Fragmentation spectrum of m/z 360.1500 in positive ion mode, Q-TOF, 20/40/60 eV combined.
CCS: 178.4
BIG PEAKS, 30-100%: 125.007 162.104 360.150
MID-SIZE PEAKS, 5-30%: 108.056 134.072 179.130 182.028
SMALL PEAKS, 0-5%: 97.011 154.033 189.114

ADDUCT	[M+H]+
NEUTRAL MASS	359.1416
PRECURSOR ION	C17H22N5O2S+
FRAGMENTS	182.028 C8H8NO2S+; 179.130 C9H15N4+; 162.104 C9H12N3+; 154.033 C7H8NOS+; 134.072 C7H8N3+; 125.007 C6H5OS+; 108.056 C5H6N3+; 97.011 C5H5S+
FORMULA	C17H21N5O2S
RDBE	10
GROUPS	amide, aniline nitrogen, piperidine, thiophene, pyrimidine
SMILES	Cc1ccc(C(=O)NCC(=O)NC2CCCN(c3ncccn3)C2)s1
